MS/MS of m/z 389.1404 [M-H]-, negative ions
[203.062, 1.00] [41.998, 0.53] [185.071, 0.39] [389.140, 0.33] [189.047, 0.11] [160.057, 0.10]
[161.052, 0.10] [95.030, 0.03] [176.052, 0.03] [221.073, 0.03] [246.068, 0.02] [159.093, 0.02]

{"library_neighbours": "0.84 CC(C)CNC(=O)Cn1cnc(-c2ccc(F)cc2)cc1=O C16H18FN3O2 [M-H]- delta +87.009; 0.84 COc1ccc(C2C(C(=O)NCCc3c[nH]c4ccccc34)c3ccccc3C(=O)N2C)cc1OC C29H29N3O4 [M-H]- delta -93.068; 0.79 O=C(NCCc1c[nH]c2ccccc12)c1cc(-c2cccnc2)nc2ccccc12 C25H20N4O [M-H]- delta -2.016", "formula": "C22H19FN4O2", "precursor_ion": "C22H18FN4O2-", "fragments": "203.062 C11H8FN2O-; 185.071 C11H9N2O-; 41.998 CNO-", "diagnostic_ions": "41.998 = cyanate", "smiles": "O=C(Cn1cnc(-c2ccc(F)cc2)cc1=O)NCCc1c[nH]c2ccccc12", "instrument": "Orbitrap ID-X, MSn scans merged into one pseudo-MS2", "collision_energy": "merged NCE 20/30/40/60"}
